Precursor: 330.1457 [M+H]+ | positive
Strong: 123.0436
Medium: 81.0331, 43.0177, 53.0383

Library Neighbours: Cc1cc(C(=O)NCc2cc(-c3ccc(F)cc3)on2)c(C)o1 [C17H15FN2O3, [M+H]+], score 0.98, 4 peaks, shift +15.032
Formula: C17H19N3O4
Fragments: 123.0436 C7H7O2+; 81.0331 C5H5O+; 53.0383 C4H5+
Smiles: Cc1cc(C(=O)N2CCN(C(=O)c3ncccc3O)CC2)c(C)o1
Instrument: Orbitrap ID-X
Collision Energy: NCE 60
